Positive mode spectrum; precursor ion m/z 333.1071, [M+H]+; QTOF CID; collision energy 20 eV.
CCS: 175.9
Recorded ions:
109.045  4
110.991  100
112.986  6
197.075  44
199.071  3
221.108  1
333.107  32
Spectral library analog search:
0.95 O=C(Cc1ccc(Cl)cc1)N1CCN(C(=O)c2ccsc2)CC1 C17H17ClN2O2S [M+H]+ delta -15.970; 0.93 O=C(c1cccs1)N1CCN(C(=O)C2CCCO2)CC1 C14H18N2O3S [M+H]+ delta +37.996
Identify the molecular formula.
C17H17FN2O2S
Structure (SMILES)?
C(=O)(Cc1ccccc1F)N1CCN(C(=O)c2ccsc2)CC1
